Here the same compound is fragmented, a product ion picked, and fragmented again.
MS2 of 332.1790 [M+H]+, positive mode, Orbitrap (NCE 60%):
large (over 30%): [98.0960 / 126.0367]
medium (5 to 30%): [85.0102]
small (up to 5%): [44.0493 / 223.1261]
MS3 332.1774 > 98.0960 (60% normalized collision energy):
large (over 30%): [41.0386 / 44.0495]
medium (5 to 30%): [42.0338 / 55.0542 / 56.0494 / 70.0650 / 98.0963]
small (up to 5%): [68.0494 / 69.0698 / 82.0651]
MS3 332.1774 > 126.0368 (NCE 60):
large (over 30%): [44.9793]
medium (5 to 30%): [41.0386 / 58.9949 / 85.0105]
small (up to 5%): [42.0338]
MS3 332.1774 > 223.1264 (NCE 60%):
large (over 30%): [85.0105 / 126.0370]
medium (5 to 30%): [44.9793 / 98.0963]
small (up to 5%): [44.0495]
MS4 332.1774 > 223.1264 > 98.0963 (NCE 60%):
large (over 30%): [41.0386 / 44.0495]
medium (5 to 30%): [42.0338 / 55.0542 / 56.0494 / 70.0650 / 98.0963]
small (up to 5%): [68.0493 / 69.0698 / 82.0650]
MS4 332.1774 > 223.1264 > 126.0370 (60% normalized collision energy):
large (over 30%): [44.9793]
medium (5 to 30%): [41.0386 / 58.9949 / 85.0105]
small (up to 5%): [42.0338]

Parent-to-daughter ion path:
C18H26N3OS+ -(C12H14N2OS)-> C6H12N+
C18H26N3OS+ -(C12H18N2O)-> C6H8NS+
C18H26N3OS+ -(C6H7NO)-> C12H19N2S+ -(C6H7NS)-> C6H12N+
C18H26N3OS+ -(C6H7NO)-> C12H19N2S+ -(C6H11N)-> C6H8NS+
{"formula": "C18H25N3OS", "smiles": "Cc1cc(OCC2CCCN(Cc3sc(C)nc3C)C2)ccn1"}
